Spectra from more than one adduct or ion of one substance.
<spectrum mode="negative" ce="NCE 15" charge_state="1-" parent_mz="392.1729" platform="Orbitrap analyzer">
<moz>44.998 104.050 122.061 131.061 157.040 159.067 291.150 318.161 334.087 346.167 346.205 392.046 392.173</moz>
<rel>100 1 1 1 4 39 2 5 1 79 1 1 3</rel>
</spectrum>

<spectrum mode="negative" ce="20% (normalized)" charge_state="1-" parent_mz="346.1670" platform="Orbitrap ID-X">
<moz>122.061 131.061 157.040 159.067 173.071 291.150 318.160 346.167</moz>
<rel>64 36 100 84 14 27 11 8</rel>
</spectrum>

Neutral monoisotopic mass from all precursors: 347.1747 from 392.1729 as [M+HCOO]-, 347.1743 from 346.1670 as [M-H]-.
- Neutral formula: C20H21N5O
- Can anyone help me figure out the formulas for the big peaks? from the [M-H]- precursor, 159.067 C8H7N4-; 122.061 C7H8NO-
- Structure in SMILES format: CC1(c2ccccc2)CC(NC(=O)Cc2ccc(-n3cnnn3)cc2)C1
